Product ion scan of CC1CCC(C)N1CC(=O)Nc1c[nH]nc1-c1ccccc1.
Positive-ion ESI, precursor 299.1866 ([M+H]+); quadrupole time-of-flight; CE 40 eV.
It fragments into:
peakList:
- [83.0854, 8, "C6H11+"]
- [112.1125, 100, "C7H14N+"]
- [133.0759, 2]
- [160.0869, 8, "C9H10N3+"]
- [220.1451, 2]
